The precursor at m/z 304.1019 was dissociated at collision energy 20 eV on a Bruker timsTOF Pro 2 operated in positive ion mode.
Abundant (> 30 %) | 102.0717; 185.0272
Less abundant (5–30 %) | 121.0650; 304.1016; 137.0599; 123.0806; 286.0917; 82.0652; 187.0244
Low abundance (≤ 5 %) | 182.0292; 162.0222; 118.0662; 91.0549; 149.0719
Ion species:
[M+H]+
Formula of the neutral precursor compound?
C13H18FNO4S
Propose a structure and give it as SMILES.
COc1ccc(S(=O)(=O)N2CC(F)CC2CO)c(C)c1
